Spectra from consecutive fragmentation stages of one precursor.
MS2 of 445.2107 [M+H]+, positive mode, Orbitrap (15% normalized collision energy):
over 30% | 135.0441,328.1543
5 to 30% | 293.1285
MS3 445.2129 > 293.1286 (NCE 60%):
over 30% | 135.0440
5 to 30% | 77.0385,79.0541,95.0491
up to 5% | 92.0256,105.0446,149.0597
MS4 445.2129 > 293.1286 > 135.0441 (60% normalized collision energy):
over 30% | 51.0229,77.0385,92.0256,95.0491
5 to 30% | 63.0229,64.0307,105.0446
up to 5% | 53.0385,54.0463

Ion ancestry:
C27H29N2O4+ -(C9H12O2)-> C18H17N2O2+ -(C10H10N2)-> C8H7O2+
FORMULA: C27H28N2O4
SMILES: CCOc1ccc(C(CNC(=O)c2ccccc2OC)c2c[nH]c3ccccc23)cc1OC
